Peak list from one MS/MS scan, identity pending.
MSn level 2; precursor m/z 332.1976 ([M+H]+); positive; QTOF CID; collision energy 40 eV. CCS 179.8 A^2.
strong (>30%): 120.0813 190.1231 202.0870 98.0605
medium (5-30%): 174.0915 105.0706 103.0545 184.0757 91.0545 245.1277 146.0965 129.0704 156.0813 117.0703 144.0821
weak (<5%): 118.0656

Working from [M+H]+: M = 332.1976 - 1.0073 = 331.1903 Da.
Mass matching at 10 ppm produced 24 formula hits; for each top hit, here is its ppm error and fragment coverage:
C18H25N3O3 +2.2 ppm, 100%
C11H22FN9O2 +6.9 ppm, 93%
C13H23F2N7O -8.7 ppm, 96%
Preferred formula C18H25N3O3 -- +2.2 ppm, RDBE 8, strongest fragment support.
Explaining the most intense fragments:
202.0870 C12H12NO2+, loss of C6H14N2O
190.1231 C12H16NO+, loss of C6H10N2O2
174.0915 C11H12NO+, loss of C7H14N2O2
120.0813 C8H10N+, loss of C10H16N2O3
105.0706 C8H9+, loss of C10H17N3O3
103.0545 C8H7+, loss of C10H19N3O3
98.0605 C5H8NO+, loss of C13H18N2O2
Our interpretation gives 1-methyl-N-[2-(morpholin-4-yl)-1-phenylethyl]-5-oxopyrrolidine-3-carboxamide (C18H25N3O3): CN1CC(C(=O)NC(CN2CCOCC2)c2ccccc2)CC1=O
